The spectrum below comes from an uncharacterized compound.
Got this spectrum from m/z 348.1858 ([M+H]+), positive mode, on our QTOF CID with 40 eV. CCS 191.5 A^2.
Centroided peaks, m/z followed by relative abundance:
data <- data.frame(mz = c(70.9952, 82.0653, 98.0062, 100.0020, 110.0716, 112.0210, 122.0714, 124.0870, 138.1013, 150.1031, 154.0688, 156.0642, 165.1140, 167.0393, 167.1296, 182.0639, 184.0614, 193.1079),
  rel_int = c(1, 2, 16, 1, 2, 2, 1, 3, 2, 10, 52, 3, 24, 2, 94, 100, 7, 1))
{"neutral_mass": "347.1780", "fragments": "182.0639 C9H12NOS+, 167.1296 C8H15N4+, 154.0688 C8H12NS+", "formula": "C17H25N5OS", "smiles": "Cc1nc(C2CCN(C(=O)Cc3csc(C(C)(C)C)n3)CC2)n[nH]1", "name": "2-(2-tert-butyl-1,3-thiazol-4-yl)-1-[4-(5-methyl-1H-1,2,4-triazol-3-yl)piperidin-1-yl]ethan-1-one"}
